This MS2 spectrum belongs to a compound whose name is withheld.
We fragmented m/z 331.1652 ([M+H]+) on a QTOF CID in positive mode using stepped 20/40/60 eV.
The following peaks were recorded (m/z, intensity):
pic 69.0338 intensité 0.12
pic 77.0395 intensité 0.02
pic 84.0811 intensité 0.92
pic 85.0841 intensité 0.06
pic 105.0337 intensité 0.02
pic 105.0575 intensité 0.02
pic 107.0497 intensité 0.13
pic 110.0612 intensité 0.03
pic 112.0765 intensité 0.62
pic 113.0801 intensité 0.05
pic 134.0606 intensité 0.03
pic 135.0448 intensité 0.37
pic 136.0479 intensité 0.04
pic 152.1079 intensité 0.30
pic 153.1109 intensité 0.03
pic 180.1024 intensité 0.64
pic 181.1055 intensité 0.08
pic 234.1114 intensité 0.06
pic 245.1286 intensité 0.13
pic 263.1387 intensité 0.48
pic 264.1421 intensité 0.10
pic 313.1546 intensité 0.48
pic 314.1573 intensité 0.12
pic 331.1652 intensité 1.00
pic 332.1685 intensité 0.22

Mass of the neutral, [M+H]+ basis: 331.1652 - 1.0073 = 330.1579 Da
Candidate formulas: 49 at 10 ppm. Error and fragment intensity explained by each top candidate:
C18H22N2O4 -0.1 ppm, 87%
C12H23N6O3P +3.0 ppm, 89%
C11H19FN8O3 +4.6 ppm, 89%
C16H21F3N2O2 +7.3 ppm, 88%
C14H18N8O2 +8.0 ppm, 87%
Fragments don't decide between C18H22N2O4 and C12H23N6O3P here. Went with C18H22N2O4 (-0.1 ppm, RDBE 9).
Going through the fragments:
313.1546 C18H21N2O3+, loss of water (H2O)
263.1387 C14H19N2O3+, loss of C4H4O
245.1286 C14H17N2O2+, loss of C4H6O2
180.1024 C10H14NO2+, loss of C8H9NO2
152.1079 C9H14NO+, loss of C9H9NO3
135.0448 C8H7O2+, loss of C10H16N2O2
112.0765 C6H10NO+, loss of C12H13NO3
107.0497 C7H7O+, loss of C11H16N2O3
84.0811 C5H10N+, loss of C13H13NO4; tetrahydropyridinium (piperidine type)
In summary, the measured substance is O=C(O)c1ccc(CNC(=O)C2CCCN(C(=O)C3CC3)C2)cc1, of composition C18H22N2O4.
